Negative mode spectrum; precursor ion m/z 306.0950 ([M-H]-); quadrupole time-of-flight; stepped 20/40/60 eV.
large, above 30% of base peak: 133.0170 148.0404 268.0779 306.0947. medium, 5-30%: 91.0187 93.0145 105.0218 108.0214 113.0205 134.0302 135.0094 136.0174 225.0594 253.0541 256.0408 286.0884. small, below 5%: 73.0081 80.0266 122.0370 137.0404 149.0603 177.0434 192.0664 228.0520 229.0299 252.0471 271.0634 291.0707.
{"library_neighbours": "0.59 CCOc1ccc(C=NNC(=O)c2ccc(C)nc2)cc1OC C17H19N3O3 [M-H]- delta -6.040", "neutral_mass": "307.1020", "candidate_formulas": "C16H15F2NO3 (+0.9 ppm), C12H22NO4PS (+5.1 ppm), C14H15ClFN5 (+7.4 ppm), C14H14F5NO (+8.9 ppm); 41 CHNOPSFCl formulas within 10 ppm", "formula": "C16H15F2NO3", "groups": "amide, phenol, methoxy, benzene ring, aryl fluoride", "smiles": "COc1ccc(C(=O)NC(C)c2ccc(F)cc2F)c(O)c1"}
